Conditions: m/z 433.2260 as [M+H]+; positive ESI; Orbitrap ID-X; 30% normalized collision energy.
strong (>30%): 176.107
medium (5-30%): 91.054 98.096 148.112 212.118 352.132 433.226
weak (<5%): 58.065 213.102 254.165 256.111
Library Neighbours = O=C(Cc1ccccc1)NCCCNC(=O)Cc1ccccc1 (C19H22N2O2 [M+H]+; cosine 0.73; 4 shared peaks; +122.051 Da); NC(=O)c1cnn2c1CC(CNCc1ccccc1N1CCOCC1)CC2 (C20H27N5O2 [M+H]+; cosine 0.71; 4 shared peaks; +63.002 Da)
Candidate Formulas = C19H36ClF3N2OS (-0.4 ppm), C20H34F2N4S2 (-1.3 ppm), C15H29FN10O2S (+1.7 ppm), C22H32N4O3S (-1.8 ppm), C23H33N2O4P (+2.2 ppm); 63 CHNOPSFCl formulas within 5 ppm
Formula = C22H32N4O3S
Fragments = 256.111 C11H18N3O2S+, 212.118 C13H14N3+, 176.107 C11H14NO+, 148.112 C10H14N+, 98.096 C6H12N+, 91.054 C7H7+
Diagnostic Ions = 91.054 = benzyl/tropylium
Name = 4-({3,5-DIMETHYL-4-[(4-METHYLPIPERIDIN-1-YL)SULFONYL]-1H-PYRAZOL-1-YL}METHYL)-N-(PROPAN-2-YL)BENZAMIDE
Smiles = Cc1nn(Cc2ccc(C(=O)NC(C)C)cc2)c(C)c1S(=O)(=O)N1CCC(C)CC1
